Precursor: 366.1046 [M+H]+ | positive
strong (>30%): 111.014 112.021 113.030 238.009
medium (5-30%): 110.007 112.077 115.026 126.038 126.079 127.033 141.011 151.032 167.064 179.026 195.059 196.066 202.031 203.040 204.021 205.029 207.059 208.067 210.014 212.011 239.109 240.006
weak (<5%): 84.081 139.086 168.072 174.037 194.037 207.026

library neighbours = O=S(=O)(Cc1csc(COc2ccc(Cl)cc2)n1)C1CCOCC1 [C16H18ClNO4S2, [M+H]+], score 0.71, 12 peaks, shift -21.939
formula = C17H20ClN3O2S
precursor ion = C17H21ClN3O2S+
fragments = 238.009 C11H9ClNOS+; 113.030 C5H7NS+; 111.014 C5H5NS+
smiles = CN1CC(NCc2csc(COc3ccc(Cl)cc3)n2)CCC1=O
instrument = Bruker timsTOF Pro 2
collision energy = 40 eV
ccs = 174.7
